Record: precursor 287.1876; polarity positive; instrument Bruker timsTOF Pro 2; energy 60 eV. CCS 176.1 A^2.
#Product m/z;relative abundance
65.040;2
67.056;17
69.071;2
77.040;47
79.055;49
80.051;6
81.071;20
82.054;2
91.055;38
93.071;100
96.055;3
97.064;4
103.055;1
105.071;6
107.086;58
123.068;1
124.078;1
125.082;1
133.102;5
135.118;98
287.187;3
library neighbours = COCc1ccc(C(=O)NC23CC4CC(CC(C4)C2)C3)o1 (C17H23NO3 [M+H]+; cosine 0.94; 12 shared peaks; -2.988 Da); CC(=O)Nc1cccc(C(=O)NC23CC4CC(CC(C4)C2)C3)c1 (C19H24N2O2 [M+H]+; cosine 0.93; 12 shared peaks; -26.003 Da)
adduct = [M+H]+
candidate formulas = C13H23FN4O2 (-0.6 ppm), C8H24ClFN8 (+2.4 ppm), C16H22N4O (+3.4 ppm); 11 CHNOPSFCl formulas within 10 ppm
formula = C16H22N4O
smiles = O=C(C1C2CC3CC(C2)CC1C3)N1CCn2nncc2C1
